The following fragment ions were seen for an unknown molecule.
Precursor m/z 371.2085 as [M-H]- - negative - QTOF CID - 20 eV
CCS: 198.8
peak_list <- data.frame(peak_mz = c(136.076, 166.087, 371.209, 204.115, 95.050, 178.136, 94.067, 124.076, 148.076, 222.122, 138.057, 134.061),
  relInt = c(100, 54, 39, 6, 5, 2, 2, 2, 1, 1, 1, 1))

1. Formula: C20H28N4O3
2. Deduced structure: Cc1ccc(C2COCCN2C(=O)Nc2cn(C)nc2C2CCCCC2)o1
3. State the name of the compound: N-(3-cyclohexyl-1-methyl-1H-pyrazol-4-yl)-3-(5-methylfuran-2-yl)morpholine-4-carboxamide
